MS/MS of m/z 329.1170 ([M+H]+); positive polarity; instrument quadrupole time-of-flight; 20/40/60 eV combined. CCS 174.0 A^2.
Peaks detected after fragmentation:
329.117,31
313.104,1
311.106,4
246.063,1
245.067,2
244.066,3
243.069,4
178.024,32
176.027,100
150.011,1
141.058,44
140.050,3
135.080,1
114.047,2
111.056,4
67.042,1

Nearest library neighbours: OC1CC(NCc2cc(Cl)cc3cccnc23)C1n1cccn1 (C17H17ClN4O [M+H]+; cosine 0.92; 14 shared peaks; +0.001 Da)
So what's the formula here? C17H17ClN4O
Assign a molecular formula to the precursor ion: C17H18ClN4O+
Please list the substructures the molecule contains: alcohol, secondary amine, benzene ring, pyridine, pyrazole, aryl chloride
Can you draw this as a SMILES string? OC1CC(NCc2ccc(Cl)c3cccnc23)C1n1cccn1
